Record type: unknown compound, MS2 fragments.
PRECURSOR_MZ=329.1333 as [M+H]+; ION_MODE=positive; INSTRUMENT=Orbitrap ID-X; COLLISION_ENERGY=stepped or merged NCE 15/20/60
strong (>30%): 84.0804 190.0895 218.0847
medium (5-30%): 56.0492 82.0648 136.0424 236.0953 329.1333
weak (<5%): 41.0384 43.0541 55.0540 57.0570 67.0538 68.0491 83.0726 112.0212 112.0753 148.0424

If [M+H]+ is correct, the neutral compound is 329.1333 - 1.0073 = 328.1260 Da.
Mass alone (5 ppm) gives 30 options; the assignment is C15H21FN2O3S, error +1.0 ppm, RDBE 6.
Given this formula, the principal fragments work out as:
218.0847 C9H16NO3S+, loss of C6H6FN
190.0895 C8H16NO2S+, loss of C7H6FNO
136.0424 C4H10NO2S+, loss of C11H12FNO
84.0804 C5H10N+, loss of C10H12FNO3S; tetrahydropyridinium (piperidine type)
82.0648 C5H8N+, loss of C10H14FNO3S
56.0492 C3H6N+, loss of C12H16FNO3S
43.0541 C3H7+, loss of C12H15FN2O3S
Portions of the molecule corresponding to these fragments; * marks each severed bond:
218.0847 *C(=O)C1CCN(S(=O)(=O)CCC)CC1
190.0895 *C1CCN(S(=O)(=O)CCC)CC1
84.0804 *C1CCN(*)CC1
82.0648 *C1CCN(*)CC1
Record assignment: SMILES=O=S(=O)(CCC)N1CCC(C(=O)Nc2ccccc2F)CC1; formula=C15H21FN2O3S
